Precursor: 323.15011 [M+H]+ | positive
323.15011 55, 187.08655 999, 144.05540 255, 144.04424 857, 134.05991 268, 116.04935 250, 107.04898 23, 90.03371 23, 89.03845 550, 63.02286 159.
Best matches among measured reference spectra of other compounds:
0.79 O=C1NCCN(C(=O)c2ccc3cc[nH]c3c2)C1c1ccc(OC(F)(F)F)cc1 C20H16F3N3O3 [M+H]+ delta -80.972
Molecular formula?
C18H18N4O2
Annotated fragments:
187.08655 C11H11N2O+, 144.04424 C9H6NO+, 134.05991 C8H8NO+
Predicted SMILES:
O=C(NCCn1cnc(C2CC2)cc1=O)c1ccc2cc[nH]c2c1
Instrument:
Orbitrap ID-X, MSn scans merged into one pseudo-MS2
Which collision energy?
NCE 20/30/40/60 merged
